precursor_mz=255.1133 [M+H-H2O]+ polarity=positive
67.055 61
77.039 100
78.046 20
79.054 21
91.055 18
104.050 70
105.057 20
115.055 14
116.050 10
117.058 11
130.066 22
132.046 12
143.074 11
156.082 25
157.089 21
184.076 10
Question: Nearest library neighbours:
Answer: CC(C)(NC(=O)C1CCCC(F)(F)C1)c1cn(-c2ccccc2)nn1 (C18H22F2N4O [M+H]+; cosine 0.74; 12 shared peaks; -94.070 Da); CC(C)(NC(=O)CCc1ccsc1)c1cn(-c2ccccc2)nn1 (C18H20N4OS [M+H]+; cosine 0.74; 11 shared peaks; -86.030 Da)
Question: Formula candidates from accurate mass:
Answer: C15H16N2O3 (+1.8 ppm), C14H21ClO3 (-4.9 ppm), C7H21ClN6OS (-7.4 ppm), C8H21FN4OS2 (+9.2 ppm); 28 CHNOPSFCl formulas within 10 ppm
Question: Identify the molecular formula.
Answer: C15H16N2O3
Question: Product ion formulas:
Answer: 104.050 C7H6N+; 91.055 C7H7+; 79.054 C6H7+; 77.039 C6H5+; 67.055 C5H7+
Question: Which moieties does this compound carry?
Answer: carboxylic acid; amide; nitrile; benzene ring
Question: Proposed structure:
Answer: Cc1ccc(C(=O)O)cc1NC(=O)C1(C#N)CCCC1
Question: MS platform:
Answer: Bruker timsTOF Pro 2
Question: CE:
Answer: 60 eV
Question: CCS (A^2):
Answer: 161.2
